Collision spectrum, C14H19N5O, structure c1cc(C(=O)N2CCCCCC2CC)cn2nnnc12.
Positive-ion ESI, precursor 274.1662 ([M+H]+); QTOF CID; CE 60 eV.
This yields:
<mz>77.0383 84.0823 91.0286 92.0370 93.0450 96.0818 97.0778 98.0959 102.0351 103.0551 105.0445 106.0503 107.0626 109.1016 110.0955 119.0238 126.1279 128.0508 145.0771</mz>
<intensity>29 29 26 28 42 30 44 34 23 28 55 31 27 27 29 15 100 25 34</intensity>
